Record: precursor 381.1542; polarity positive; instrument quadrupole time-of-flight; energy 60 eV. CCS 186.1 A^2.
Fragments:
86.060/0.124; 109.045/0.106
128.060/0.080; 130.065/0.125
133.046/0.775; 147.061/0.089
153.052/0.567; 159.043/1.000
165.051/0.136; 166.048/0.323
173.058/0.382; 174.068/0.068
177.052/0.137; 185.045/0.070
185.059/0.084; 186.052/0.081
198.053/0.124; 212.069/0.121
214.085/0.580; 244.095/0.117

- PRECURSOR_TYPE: [M+H]+
- Which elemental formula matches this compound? C18H19F3N4O2
- Structure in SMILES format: O=C(Cn1cc(C2CC2)nn1)N1CCOC(c2cccc(C(F)(F)F)c2)C1
